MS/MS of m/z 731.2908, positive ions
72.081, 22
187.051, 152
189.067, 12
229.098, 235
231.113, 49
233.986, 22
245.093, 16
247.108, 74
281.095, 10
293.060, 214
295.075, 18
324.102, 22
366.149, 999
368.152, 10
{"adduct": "[2M+H]+", "neutral_mass": "365.1409", "formula": "C17H23N3O4S", "fragments": "231.113 C13H15N2O2+; 229.098 C13H13N2O2+; 187.051 C10H7N2O2+", "rdbe": "8", "smiles": "CCN(CC)S(=O)(=O)c1ccc2nc(O)cc(C(=O)NC(C)C)c2c1", "instrument": "Bruker timsTOF Pro 2", "collision_energy": "60 eV", "ccs": "258.9"}
